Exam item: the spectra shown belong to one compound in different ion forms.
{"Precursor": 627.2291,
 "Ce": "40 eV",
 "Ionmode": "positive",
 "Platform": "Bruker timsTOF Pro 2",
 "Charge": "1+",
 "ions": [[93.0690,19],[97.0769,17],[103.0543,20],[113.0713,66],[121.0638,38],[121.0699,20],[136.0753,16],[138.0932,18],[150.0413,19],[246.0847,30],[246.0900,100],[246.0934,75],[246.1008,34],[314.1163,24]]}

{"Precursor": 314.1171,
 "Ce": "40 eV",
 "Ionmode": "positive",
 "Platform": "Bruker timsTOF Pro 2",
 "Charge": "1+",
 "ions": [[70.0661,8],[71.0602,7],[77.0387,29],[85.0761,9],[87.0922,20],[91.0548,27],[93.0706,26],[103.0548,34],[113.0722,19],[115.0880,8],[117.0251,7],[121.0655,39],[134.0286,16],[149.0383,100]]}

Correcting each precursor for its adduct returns 313.1109 from 627.2291 as [2M+H]+, 313.1098 from 314.1171 as [M+H]+.
Q: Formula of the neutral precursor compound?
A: C13H19N3O4S
Q: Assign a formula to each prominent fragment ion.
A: from the [M+H]+ precursor, 121.0655 C8H9O+, 103.0548 C8H7+, 93.0706 C7H9+, 91.0548 C7H7+, 77.0387 C6H5+
Q: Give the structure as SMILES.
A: CC1C(=O)NCCN1S(=O)(=O)N1CCCC1c1ccco1
